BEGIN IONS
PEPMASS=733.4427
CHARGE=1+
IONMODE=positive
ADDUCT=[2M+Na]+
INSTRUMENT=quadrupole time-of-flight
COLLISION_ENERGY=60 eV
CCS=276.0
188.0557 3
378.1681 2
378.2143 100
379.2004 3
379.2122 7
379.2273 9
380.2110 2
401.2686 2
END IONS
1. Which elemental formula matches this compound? C21H29N3O2
2. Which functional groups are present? urea; benzene ring; indole
3. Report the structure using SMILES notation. C(CNC(=O)NC1CCC2(CCOCC2)CC1)c1cccc2[nH]ccc12
